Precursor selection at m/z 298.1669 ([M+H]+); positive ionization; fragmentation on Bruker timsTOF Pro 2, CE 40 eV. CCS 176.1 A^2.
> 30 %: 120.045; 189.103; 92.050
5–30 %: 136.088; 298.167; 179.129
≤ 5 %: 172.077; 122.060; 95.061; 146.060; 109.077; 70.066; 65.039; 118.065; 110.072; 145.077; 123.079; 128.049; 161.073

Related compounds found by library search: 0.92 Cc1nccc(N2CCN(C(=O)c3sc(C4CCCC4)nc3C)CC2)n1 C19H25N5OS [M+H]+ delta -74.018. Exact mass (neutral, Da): 297.1590. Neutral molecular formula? C16H19N5O. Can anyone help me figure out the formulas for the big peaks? 189.103 C11H13N2O+; 179.129 C9H15N4+; 172.077 C11H10NO+; 136.088 C7H10N3+; 122.060 C7H8NO+; 120.045 C7H6NO+; 95.061 C5H7N2+; 92.050 C6H6N+. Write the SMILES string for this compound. C1CN(C(=O)c2cccnc2C)CCN1c1ccnc(C)n1. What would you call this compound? 2-methyl-4-[4-(2-methylpyridine-3-carbonyl)piperazin-1-yl]pyrimidine.
